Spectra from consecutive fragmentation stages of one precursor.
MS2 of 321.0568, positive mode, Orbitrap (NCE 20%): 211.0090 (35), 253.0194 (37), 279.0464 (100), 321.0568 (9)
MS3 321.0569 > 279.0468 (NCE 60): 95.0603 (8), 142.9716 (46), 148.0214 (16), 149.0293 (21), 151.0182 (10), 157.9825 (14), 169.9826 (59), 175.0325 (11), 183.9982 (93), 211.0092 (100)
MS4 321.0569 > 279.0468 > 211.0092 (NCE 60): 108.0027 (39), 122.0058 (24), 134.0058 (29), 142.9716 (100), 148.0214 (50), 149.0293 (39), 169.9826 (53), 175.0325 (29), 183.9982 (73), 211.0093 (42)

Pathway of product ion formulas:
C14H14ClN4OS+ -(C2H2O)-> C12H12ClN4S+ -(C3H4N2)-> C9H8ClN2S+
What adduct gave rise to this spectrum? [M+H]+. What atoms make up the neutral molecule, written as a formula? C14H13ClN4OS. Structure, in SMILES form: CC(=O)N(CCn1cccn1)c1nc2c(Cl)cccc2s1.
